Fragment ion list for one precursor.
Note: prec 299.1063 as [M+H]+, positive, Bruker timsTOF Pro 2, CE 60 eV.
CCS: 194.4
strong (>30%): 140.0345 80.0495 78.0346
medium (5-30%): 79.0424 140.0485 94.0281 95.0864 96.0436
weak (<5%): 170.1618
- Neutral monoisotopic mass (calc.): 298.0987
- Proposed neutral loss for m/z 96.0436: C8H13NO3S
- Top-ranked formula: C13H18N2O4S
- Double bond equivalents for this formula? 6
- Compound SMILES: Cn1cc(S(=O)(=O)NCC2CC=CCC2)cc1C(=O)O
